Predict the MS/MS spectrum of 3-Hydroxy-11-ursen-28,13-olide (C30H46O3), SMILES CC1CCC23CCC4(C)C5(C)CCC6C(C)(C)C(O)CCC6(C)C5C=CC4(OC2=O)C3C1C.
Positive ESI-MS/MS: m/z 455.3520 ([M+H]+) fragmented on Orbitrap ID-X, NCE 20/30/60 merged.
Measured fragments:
strong (>30%): 247.1696 203.1796 119.0854 133.1011 107.0853 95.0853 189.1638 105.0696 207.1744 201.1639 147.1168 437.3419 93.0697 221.1904
medium (5-30%): 121.1010 81.0696 159.1165 109.1011 145.1012 135.1167
